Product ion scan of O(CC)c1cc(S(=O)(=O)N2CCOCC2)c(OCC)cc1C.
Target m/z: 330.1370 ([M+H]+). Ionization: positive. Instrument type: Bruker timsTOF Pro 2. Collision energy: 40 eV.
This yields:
(79.054, 14%)
(91.054, 25%)
(95.086, 23%)
(105.070, 22%)
(107.050, 8%)
(108.057, 8%)
(111.045, 8%)
(123.045, 33%)
(123.081, 21%)
(133.065, 19%)
(136.052, 26%)
(139.039, 56%)
(143.017, 22%)
(151.076, 100%)
(167.070, 11%)
(171.011, 37%)
Collision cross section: 173.0
